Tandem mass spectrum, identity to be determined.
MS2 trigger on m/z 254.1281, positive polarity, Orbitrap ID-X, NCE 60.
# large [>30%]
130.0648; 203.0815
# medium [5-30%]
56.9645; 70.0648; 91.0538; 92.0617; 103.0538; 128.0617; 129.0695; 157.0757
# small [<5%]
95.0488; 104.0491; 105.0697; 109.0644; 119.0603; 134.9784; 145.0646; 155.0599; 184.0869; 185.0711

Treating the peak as [M+H-H2O]+ leaves a neutral of 254.1281 + 17.0033 = 271.1314 Da.
At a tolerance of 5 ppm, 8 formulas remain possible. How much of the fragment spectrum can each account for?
C7H21N5O4S -0.1 ppm, 3%
C10H17F4N3O +2.3 ppm, 11%
C15H17N3O2 -2.5 ppm, 79%
C8H14FN9O +3.1 ppm, 75%
C7H19ClFN7O -3.6 ppm, 62%
Final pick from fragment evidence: C15H17N3O2, at -2.5 ppm, RDBE 9.
Fragments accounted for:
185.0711 C11H9N2O+, loss of C4H7N
157.0757 C10H9N2+, loss of C5H7NO
92.0617 C7H8+, loss of C8H8N3O
91.0538 C7H7+, loss of C8H9N3O
70.0648 C4H8N+, loss of C11H8N2O
Substructures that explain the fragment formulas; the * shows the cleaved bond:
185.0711 *C(=O)c1cc(-c2ccc(C)cc2)n[nH]1
157.0757 *c1cc(-c2ccc(C)cc2)n[nH]1
92.0617 *c1ccc(C)cc1
91.0538 *c1ccc(C)cc1
The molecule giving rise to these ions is C(=O)(NC1(CO)CC1)c1cc(-c2ccc(C)cc2)n[nH]1 (C15H17N3O2).
